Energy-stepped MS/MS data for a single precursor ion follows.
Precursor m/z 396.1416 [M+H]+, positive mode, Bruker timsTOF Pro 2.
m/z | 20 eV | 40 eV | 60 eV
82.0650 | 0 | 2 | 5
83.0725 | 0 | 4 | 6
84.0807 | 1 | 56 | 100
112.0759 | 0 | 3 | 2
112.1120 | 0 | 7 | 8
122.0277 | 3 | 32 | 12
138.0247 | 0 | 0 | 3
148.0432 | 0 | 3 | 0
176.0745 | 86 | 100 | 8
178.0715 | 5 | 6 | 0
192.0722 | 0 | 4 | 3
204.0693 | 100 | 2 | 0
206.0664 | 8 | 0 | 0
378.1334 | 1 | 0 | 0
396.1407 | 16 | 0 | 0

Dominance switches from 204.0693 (C8H14NO3S+) to 84.0807 (C5H10N+) across the collision energy range.
Can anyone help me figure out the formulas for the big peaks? 204.0693 C8H14NO3S+, 176.0745 C7H14NO2S+, 122.0277 C3H8NO2S+, 84.0807 C5H10N+. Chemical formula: C18H25N3O3S2. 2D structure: CCS(=O)(=O)N1CCCC(C(=O)Nc2sc3c(c2C#N)CCCCC3)C1. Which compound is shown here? N-{3-cyano-4H,5H,6H,7H,8H-cyclohepta[b]thiophen-2-yl}-1-(ethanesulfonyl)piperidine-3-carboxamide.
